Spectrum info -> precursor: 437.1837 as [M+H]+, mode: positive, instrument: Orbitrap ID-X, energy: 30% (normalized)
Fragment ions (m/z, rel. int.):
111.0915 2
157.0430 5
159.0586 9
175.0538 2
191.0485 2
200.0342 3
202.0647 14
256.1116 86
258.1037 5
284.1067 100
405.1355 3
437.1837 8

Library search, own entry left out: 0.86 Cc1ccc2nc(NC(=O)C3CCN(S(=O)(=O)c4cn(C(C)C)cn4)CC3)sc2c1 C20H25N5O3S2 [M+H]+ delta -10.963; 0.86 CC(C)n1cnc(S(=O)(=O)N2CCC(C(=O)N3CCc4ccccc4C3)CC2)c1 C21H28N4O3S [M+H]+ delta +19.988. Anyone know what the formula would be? C20H28N4O5S. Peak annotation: 256.1116 C11H18N3O2S+, 202.0647 C7H12N3O2S+, 157.0430 C6H9N2OS+. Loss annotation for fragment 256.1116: C9H11NO3. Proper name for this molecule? N-(3,5-DIMETHOXYPHENYL)-1-{[1-(PROPAN-2-YL)-1H-IMIDAZOL-4-YL]SULFONYL}PIPERIDINE-4-CARBOXAMIDE. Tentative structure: COc1cc(NC(=O)C2CCN(S(=O)(=O)c3cn(C(C)C)cn3)CC2)cc(OC)c1.
